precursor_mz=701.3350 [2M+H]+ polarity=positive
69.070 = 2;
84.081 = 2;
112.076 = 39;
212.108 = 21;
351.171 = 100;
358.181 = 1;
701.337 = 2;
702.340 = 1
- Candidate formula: C21H22N2O3
- Index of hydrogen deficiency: 12
- Write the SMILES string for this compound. O=C1CCCCC(C(=O)Nc2cccc(-c3ccc4c(c3)CCO4)c2)N1
- Instrument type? Bruker timsTOF Pro 2
- CE: 20/40/60 eV combined
- CCS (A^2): 261.4
